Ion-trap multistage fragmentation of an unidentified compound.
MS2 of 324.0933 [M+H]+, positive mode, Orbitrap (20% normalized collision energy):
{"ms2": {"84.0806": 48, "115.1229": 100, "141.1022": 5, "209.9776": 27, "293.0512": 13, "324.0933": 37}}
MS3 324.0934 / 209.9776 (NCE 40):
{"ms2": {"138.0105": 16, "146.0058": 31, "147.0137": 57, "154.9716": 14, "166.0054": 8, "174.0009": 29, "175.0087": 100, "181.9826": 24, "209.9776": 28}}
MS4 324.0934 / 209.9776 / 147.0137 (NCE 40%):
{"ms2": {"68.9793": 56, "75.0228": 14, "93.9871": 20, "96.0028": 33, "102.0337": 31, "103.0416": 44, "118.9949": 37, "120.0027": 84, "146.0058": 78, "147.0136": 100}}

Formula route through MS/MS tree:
C15H19ClN3OS+, minus C6H14N2 gives C9H5ClNOS+, minus CClO gives C8H5NS+
1. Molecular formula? C15H18ClN3OS
2. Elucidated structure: CNC1CCCN(C(=O)c2c[nH]cc2-c2ccc(Cl)s2)C1
